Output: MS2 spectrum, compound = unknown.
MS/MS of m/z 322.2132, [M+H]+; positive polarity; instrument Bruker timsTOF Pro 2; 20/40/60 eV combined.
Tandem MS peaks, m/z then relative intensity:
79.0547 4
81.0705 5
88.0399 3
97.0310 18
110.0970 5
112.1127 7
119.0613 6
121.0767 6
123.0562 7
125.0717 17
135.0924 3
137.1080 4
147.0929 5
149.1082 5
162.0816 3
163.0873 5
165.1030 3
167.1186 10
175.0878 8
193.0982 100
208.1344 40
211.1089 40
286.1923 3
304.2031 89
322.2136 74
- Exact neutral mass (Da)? 321.2052
- Note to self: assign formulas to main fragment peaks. 304.2031 C17H26N3O2+; 208.1344 C12H18NO2+; 193.0982 C10H13N2O2+
- Peak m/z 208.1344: C12H18NO2+
- Name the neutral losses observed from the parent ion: H2O (water) to 304.2031
- Identify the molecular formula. C17H27N3O3
- Ring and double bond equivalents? 6
- Any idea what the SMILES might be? CCn1ccnc1C1OCCC1C(=O)N(C)CC1(O)CCCC1
